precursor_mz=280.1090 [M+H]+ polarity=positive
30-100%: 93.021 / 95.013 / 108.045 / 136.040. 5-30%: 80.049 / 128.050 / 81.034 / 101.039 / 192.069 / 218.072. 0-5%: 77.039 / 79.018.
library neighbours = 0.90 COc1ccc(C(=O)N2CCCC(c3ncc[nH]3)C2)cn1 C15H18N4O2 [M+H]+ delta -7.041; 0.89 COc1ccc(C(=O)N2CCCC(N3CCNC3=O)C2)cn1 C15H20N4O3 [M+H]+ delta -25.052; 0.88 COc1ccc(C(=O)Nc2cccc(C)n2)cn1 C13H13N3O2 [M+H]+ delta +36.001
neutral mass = 279.1008
formula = C16H13N3O2
smiles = c1cc(OC)ncc1C(=O)Nc1cccc2cccnc12
instrument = Bruker timsTOF Pro 2
collision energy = 60 eV
ccs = 163.0
